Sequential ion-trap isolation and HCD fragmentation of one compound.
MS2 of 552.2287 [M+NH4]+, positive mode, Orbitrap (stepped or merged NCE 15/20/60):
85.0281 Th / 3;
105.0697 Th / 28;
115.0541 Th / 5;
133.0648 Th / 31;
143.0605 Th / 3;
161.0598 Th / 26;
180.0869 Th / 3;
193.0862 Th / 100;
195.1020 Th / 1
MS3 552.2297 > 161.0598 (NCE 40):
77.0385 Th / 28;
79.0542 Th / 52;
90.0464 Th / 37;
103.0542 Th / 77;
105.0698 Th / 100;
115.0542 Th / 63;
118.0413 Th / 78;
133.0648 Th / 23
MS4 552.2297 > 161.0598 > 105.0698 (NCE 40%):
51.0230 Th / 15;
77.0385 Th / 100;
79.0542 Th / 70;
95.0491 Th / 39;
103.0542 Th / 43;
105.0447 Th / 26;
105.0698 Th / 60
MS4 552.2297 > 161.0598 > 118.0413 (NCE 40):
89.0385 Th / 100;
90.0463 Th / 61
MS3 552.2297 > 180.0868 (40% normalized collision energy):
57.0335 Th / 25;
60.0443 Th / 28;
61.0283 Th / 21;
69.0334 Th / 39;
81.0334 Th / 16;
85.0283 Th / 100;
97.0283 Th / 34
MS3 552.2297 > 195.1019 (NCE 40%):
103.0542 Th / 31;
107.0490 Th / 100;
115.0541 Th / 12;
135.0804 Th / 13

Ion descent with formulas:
C23H38NO14+ -(C13H29NO12)-> C10H9O2+ -(C2O2)-> C8H9+
C23H38NO14+ -(C13H29NO12)-> C10H9O2+ -(C2H3O)-> C8H6O+
C23H38NO14+ -(C12H23NO11)-> C11H15O3+
formula: C23H34O14
name: Isosyringinoside
smiles: COc1cc(C=CCOC2OC(CO)C(O)C(O)C2O)cc(OC)c1OC1OC(CO)C(O)C(O)C1O
